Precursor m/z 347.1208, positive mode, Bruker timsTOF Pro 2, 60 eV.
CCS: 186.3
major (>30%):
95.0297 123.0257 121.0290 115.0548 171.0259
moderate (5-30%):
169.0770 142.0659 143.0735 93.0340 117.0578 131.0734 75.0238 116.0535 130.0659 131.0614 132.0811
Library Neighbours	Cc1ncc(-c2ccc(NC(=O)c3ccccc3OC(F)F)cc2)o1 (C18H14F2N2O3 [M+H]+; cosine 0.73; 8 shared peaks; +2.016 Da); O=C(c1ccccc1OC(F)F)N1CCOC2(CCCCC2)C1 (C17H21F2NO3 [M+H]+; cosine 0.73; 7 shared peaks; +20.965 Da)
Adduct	[M+H]+
Formula	C18H16F2N2O3
Rdbe	11
Smiles	O=C1CCCc2cc(NC(=O)c3ccccc3OC(F)F)ccc2N1
